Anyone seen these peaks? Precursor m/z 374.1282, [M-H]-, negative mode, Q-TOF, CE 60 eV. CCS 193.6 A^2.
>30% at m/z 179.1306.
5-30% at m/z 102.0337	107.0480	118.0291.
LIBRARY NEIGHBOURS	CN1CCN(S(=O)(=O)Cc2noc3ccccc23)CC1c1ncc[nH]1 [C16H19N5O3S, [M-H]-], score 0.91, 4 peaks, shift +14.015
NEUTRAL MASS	375.1365
CANDIDATE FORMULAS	C17H21N5O3S (-2.8 ppm), C14H31Cl2N3S2 (+4.9 ppm), C16H21F3N3O2P (+8.3 ppm); 98 CHNOPSFCl formulas within 10 ppm
FORMULA	C17H21N5O3S
SMILES	CCN1CCN(S(=O)(=O)Cc2noc3ccccc23)CC1c1ncc[nH]1
